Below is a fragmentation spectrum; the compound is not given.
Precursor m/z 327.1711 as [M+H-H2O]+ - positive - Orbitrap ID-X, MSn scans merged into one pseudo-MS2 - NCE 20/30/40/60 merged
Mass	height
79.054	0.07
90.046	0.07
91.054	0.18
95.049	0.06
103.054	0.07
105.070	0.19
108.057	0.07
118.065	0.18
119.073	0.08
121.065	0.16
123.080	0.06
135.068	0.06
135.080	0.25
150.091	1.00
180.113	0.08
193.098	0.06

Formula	C19H24N2O4
Smiles	c1c(OC)cccc1C(C)NC(=O)NCC(O)c1cccc(OC)c1
